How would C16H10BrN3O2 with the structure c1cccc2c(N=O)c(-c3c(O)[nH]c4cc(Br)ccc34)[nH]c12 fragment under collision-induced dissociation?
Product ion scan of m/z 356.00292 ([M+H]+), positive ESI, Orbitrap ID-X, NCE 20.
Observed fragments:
Abundant, over 30%: 260.08194 [C16H10N3O+], 277.08487 [C16H11N3O2+], 339.00024 [C16H10BrN3O+], 356.00299 [C16H11BrN3O2+]
Less abundant, 5 to 30%: 259.07388 [C16H9N3O+], 337.99264 [C16H9BrN3O+]
Low abundance, up to 5%: 311.00543 [C15H10BrN3+]
